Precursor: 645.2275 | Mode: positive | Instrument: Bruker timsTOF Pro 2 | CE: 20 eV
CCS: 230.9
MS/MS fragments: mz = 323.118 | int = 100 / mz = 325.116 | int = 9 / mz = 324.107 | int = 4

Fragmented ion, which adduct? [2M+H]+. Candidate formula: C14H18N4O3S.
